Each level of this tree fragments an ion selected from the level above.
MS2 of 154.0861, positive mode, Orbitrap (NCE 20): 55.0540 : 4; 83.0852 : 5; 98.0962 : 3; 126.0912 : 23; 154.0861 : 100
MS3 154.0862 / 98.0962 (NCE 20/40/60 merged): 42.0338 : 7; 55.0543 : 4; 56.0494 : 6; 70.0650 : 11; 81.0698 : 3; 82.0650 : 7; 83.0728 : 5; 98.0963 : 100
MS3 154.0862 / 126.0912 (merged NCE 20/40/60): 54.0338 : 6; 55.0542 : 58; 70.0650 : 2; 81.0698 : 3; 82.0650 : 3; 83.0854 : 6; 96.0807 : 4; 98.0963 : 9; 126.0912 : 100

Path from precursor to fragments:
C8H12NO2+, minus C2O2 gives C6H12N+
C8H12NO2+, minus CO gives C7H12NO+
- What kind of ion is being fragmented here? [M+H-H2O]+
- Provide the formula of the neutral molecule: C8H13NO3
- Elucidated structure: O=C(O)CC1CCCCNC1=O
- Chemical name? 2-(2-oxoazepan-3-yl)acetic acid
